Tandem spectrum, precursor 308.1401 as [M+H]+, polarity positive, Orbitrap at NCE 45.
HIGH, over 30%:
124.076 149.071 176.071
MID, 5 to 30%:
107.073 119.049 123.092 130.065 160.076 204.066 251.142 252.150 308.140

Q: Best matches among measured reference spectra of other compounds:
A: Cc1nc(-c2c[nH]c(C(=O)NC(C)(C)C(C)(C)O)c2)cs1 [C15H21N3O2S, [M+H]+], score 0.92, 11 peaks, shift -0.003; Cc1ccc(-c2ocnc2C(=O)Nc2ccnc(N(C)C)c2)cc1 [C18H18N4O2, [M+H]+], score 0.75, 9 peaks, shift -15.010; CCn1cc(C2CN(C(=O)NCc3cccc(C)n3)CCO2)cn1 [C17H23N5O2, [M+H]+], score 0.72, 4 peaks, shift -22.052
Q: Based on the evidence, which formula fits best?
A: C18H17N3O2
Q: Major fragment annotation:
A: 149.071 C8H9N2O+; 130.065 C9H8N+; 123.092 C7H11N2+
Q: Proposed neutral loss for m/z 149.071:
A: C10H9NO
Q: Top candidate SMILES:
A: Cc1ccc(-c2ocnc2C(=O)Nc2cc(C)nc(C)c2)cc1
